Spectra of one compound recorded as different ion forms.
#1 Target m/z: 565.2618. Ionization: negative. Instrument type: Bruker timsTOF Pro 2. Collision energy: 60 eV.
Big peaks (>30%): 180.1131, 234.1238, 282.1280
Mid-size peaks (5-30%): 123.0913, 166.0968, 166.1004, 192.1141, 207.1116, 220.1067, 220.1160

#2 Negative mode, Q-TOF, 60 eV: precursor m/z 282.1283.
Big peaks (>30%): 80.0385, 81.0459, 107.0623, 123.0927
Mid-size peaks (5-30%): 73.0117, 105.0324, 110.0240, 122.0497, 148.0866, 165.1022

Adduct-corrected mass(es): 283.1345 from 565.2618 as [2M-H]-; 283.1356 from 282.1283 as [M-H]-.
FORMULA: C13H21N3O2S
FRAGMENTS: from the [M-H]- precursor, 148.0866 C8H10N3-; 123.0927 C7H11N2-; 107.0623 C6H7N2-; 81.0459 C4H5N2-; 80.0385 C4H4N2-
SMILES: CC(C)Cc1cc(C(=O)NCC2(O)CCSC2)[nH]n1
